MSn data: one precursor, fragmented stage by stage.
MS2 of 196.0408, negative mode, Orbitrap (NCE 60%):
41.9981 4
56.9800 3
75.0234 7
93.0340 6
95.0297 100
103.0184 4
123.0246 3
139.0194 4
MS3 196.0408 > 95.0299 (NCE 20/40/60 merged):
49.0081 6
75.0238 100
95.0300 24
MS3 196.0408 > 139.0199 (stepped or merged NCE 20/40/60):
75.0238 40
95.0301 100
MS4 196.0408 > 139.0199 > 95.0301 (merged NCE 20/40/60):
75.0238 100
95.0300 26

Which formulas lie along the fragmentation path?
C9H7FNO3- -(C3H3NO3)-> C6H4F-
C9H7FNO3- -(C2H3NO)-> C7H4FO2- -(CO2)-> C6H4F-
1. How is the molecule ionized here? [M-H]-
2. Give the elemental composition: C9H8FNO3
3. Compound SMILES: O=C(O)CNC(=O)c1ccc(F)cc1
4. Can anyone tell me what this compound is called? p-Fluorohippuric acid
